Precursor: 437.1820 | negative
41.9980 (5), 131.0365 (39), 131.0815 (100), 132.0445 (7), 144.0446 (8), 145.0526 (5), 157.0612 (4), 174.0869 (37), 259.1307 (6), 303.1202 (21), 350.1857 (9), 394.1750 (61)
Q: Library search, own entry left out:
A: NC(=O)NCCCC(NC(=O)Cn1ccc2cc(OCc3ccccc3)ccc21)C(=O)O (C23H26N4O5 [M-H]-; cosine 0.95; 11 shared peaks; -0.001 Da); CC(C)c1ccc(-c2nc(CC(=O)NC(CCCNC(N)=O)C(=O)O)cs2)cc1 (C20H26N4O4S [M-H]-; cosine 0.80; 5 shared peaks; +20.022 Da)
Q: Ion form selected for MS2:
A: [M-H]-
Q: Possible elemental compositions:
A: C20H32F2O6S (+1.2 ppm), C12H28F2N6O9 (+1.6 ppm), C23H26N4O5 (-2.4 ppm), C13H30ClF3N8OS (-2.5 ppm), C18H29F3N4O3S (-4.5 ppm); 92 CHNOPSFCl formulas within 5 ppm
Q: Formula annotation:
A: C23H26N4O5
Q: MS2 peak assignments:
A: 394.1750 C22H24N3O4-, 174.0869 C6H12N3O3-, 131.0815 C5H11N2O2-
Q: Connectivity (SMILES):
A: c1ccccc1COc1ccc2ccn(CC(=O)NC(CCCNC(N)=O)C(=O)O)c2c1
Q: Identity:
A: EiM08-12174
Q: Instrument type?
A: Orbitrap ID-X
Q: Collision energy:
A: NCE 30
